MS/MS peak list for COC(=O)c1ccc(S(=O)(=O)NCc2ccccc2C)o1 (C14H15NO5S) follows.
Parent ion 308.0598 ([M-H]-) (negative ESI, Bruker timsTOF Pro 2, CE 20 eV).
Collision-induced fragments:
dominant, > 30 %:
139.028	203.997 [C6H6NO5S-]	308.061 [C14H14NO5S-]
intermediate, 5–30 %:
64.971 [HO2S-]	118.066 [C8H8N-]	124.004
minor, ≤ 5 %:
125.024 [C6H5O3-]	182.028 [C8H8NO2S-]
Ion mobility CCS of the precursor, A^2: 170.5
